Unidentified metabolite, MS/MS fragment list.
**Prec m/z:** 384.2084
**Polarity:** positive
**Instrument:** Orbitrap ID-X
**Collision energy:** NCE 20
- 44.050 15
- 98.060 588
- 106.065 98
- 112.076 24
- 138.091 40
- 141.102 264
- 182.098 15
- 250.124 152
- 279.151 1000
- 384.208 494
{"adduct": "[M+H]+", "neutral_mass": "383.2009", "precursor_ion": "C22H27FN3O2+", "formula": "C22H26FN3O2", "rdbe": "11", "class": "Organoheterocyclic compounds > Azaspirodecane derivatives", "groups": "lactam, tertiary amine, aniline nitrogen, benzene ring, piperidine, aryl fluoride", "name": "Spiramide", "smiles": "c1cc(OCCCN2CCC3(CC2)C(=O)NCN3c2ccccc2)ccc1F", "main_family": "Rosaceae"}
